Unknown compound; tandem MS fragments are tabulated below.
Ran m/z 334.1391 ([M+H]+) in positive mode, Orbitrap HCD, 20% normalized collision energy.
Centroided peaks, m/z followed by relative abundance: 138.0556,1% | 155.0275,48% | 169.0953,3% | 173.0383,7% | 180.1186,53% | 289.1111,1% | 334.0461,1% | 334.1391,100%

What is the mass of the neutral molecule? 333.1311
What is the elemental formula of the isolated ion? C17H21FN3OS+
Peak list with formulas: 180.1186 C11H15FN+, 155.0275 C6H7N2OS+
Formula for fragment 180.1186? C11H15FN+
Q: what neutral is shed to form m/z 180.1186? C6H6N2OS
Assigned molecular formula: C17H20FN3OS
How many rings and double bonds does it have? 9
Groups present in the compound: amide, benzene ring, pyrrolidine, aryl fluoride
Structure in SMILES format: CNc1snc(C)c1C(=O)N1CCC(Cc2ccc(F)cc2)C1
